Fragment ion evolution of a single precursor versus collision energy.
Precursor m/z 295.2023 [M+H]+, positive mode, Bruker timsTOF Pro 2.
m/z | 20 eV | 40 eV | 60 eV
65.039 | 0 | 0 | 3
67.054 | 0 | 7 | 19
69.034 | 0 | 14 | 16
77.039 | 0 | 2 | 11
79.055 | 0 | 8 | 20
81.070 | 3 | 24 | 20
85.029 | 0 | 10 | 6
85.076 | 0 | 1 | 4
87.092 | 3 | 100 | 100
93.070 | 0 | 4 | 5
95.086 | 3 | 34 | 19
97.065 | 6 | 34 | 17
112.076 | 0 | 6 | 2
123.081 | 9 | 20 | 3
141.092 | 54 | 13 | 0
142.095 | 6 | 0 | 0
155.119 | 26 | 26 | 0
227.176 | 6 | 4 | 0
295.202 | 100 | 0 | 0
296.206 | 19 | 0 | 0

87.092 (C4H11N2+) becomes the base peak at high energy, while 295.202 (C16H27N2O3+) holds that role at low energy.
Question: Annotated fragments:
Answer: 155.119 C8H15N2O+; 141.092 C8H13O2+; 123.081 C8H11O+; 97.065 C6H9O+; 95.086 C7H11+; 87.092 C4H11N2+; 81.070 C6H9+; 79.055 C6H7+
Question: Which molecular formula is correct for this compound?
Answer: C16H26N2O3
Question: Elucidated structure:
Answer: O=C(CCC1CCCCO1)N1CCN(C(=O)C2CC2)CC1
